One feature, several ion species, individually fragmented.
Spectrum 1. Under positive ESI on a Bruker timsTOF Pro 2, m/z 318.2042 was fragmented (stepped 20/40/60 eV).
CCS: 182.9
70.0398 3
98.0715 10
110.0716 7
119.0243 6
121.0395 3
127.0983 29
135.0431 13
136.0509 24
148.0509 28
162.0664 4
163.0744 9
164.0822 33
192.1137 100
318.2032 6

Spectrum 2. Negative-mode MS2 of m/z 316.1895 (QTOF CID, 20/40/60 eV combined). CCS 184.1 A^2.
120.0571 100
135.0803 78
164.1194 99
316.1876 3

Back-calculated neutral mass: 317.1969 from 318.2042 as [M+H]+, 317.1968 from 316.1895 as [M-H]-.
FORMULA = C15H23N7O
FRAGMENTS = from the [M+H]+ precursor, 192.1137 C10H14N3O+, 164.0822 C8H10N3O+, 148.0509 C7H6N3O+, 136.0509 C6H6N3O+, 127.0983 C5H11N4+
SMILES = CCN(CC)c1ccc(NC(=O)NCc2nncn2CC)cn1
